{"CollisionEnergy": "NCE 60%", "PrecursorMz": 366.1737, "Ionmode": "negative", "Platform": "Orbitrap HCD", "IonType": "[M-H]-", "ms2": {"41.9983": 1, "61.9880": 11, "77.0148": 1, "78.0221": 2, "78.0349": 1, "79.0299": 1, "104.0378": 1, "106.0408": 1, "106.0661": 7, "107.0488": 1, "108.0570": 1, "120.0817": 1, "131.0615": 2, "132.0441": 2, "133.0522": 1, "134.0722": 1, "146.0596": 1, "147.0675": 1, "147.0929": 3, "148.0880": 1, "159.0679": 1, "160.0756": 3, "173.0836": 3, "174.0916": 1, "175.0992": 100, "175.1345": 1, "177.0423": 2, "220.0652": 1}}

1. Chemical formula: C20H22FN5O
2. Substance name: 1-[3-(propan-2-yl)-[1,2,4]triazolo[4,3-a]pyridin-6-yl]-3-[(1r,3r)-3-(3-fluorophenyl)cyclobutyl]urea
3. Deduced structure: CC(C)c1nnc2ccc(NC(=O)NC3CC(c4cccc(F)c4)C3)cn12
